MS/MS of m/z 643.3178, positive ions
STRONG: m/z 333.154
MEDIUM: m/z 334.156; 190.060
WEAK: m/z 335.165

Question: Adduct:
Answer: [2M+Na]+
Question: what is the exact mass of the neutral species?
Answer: 310.1641
Question: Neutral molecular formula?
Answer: C14H22N4O4
Question: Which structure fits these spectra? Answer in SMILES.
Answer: COCCn1ccc(NC(=O)N2CCOC3(CCOC3)C2)n1
Question: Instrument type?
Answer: Bruker timsTOF Pro 2
Question: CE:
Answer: 40 eV
Question: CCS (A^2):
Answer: 228.6
